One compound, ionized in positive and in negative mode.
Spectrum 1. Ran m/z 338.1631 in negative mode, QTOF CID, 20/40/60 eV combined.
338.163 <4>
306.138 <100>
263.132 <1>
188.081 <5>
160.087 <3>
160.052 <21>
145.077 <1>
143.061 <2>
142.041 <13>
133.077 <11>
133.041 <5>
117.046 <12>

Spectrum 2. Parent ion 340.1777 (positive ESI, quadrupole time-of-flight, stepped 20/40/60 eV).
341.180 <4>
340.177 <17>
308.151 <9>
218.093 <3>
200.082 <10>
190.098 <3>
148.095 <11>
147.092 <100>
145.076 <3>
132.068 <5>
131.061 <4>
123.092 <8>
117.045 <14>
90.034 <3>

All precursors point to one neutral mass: 339.1704 from 338.1631 as [M-H]-; 339.1704 from 340.1777 as [M+H]+.
- Formula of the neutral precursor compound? C18H21N5O2
- Formula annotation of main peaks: from the [M-H]- precursor, 306.138 C17H16N5O-, 160.052 C8H6N3O-, 142.041 C8H4N3-, 133.077 C8H9N2-, 117.046 C7H5N2-
- SMILES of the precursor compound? COC1CC(c2nc(C)c(C)[nH]2)N(C(=O)c2cc(C)c(C#N)cn2)C1
